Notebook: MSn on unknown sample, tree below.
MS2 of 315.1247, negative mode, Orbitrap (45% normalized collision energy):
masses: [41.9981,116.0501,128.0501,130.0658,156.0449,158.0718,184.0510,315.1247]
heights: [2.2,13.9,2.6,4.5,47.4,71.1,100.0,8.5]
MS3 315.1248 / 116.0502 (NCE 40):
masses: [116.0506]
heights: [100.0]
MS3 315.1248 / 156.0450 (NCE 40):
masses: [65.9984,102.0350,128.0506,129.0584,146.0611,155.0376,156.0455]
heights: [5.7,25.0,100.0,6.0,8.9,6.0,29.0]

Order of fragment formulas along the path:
C19H15N4O-, minus C11H9N3O gives C8H6N-
C19H15N4O-, minus C9H9N3 gives C10H6NO-
Question: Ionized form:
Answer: [M-H]-
Question: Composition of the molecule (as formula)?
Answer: C19H16N4O
Question: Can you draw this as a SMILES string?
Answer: O=C(Cn1ccc2ccccc21)Nc1ccc(-c2ccn[nH]2)cc1
